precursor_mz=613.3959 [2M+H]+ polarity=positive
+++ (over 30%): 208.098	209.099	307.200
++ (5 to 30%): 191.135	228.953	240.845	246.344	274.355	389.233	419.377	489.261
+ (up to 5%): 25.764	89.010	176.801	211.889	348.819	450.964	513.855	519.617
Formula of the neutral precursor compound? C17H26N2O3. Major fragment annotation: 208.098 C11H14NO3+. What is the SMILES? C(C(=O)NCC(O)CN1CCC(C)CC1)c1cccc(O)c1. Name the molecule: N-[2-hydroxy-3-(4-methylpiperidin-1-yl)propyl]-2-(3-hydroxyphenyl)acetamide. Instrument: Bruker timsTOF Pro 2. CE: 60 eV. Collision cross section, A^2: 240.3.
